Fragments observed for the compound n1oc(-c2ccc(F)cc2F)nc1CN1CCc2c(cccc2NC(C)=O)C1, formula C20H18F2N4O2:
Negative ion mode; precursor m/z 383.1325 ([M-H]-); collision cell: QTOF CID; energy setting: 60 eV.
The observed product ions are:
73.0092 6
93.0152 100
113.0200 83 C6H3F2-
133.0203 44 C7H2FN2-
135.0381 2
161.0153 20 C8H2FN2O-
161.0302 3
177.0482 2
177.0544 2
181.0224 64 C8H3F2N2O-
263.0931 2
293.1013 5
Collision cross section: 194.2
